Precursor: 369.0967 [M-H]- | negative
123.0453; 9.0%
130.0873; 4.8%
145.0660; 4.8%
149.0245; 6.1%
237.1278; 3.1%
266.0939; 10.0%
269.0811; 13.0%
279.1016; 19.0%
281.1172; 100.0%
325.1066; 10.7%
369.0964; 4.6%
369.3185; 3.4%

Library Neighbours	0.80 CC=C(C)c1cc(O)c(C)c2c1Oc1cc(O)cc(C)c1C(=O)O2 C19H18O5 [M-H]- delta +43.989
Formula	C20H18O7
Fragments	325.1066 C19H17O5-; 281.1172 C18H17O3-; 279.1016 C18H15O3-
Class	Phenylpropanoids and polyketides / Depsides and depsidones
Smiles	CC=C(C)c1c2c(c(C)c(O)c1C(=O)O)OC(=O)c1c(C)cc(O)cc1O2
Name	aspergillusidone A
Instrument	Orbitrap ID-X
Collision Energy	NCE 30%
